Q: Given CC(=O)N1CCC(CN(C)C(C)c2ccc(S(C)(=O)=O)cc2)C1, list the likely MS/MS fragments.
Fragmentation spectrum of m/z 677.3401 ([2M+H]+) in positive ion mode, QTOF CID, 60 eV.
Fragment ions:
> (84.0805, 34) [C5H10N+]
> (115.1232, 70) [C6H15N2+]
> (121.0657, 73)
> (121.0678, 23)
> (126.0910, 27) [C7H12NO+]
> (157.1343, 999) [C8H17N2O+]
CCS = 247.8
